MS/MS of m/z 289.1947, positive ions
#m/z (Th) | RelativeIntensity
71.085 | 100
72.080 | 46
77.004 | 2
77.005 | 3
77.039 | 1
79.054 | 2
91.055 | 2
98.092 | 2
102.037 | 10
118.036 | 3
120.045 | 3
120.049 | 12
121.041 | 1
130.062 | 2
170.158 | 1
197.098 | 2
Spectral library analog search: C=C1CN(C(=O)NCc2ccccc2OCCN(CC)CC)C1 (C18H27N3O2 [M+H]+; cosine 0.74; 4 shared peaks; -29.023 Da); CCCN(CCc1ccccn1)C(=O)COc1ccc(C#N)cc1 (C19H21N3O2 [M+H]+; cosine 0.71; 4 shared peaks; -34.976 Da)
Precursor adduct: [M+H]+
Formula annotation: C14H28N2O2S
Major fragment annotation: 120.049 C4H10NOS+, 72.080 C4H10N+, 71.085 C5H11+
Which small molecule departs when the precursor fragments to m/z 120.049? C10H19NO
Enter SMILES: CCC(C)(C)C(=O)NCC(C)(C)N1CCS(=O)CC1
MS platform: Bruker timsTOF Pro 2
Collision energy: 60 eV
Collision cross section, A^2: 169.2
